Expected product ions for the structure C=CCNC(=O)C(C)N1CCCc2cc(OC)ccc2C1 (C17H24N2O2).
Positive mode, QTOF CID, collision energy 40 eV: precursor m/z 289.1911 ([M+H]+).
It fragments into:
    91.0546:0.06
    105.0703:0.11
    131.0860:0.03
    135.0808:1.00
    146.0732:0.06
    147.0803:0.03
    161.0970:0.26
    204.1390:0.17
